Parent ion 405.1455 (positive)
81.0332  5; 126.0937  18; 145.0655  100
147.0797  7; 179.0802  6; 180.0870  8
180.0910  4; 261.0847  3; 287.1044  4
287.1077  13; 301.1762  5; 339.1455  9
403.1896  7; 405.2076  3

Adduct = [M+H]+
Formula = C23H20N2O5
Fragments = 287.1044 C15H15N2O4+, 147.0797 C10H11O+, 145.0655 C10H9O+
Groups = amide; benzene ring; furan
Smiles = C(C)(NC(=O)COc1cccc(NC(=O)c2ccco2)c1)c1cc2ccccc2o1
Instrument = Bruker timsTOF Pro 2
Collision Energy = 20 eV
Ccs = 191.2
